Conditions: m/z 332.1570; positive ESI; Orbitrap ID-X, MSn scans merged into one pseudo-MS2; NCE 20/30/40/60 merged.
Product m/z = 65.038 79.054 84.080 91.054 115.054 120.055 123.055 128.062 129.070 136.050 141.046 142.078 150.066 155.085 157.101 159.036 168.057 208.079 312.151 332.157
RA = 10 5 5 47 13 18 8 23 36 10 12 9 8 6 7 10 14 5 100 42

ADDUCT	[M+H]+
FORMULA	C18H19F2N3O
FRAGMENTS	312.151 C18H19FN3O+; 129.070 C10H9+; 128.062 C5H7FN3+; 120.055 C6H6N3+; 91.054 C7H7+
SMILES	Cn1cc(C(=O)N2CC3(CC(c4ccccc4)C3)C2)c(C(F)F)n1
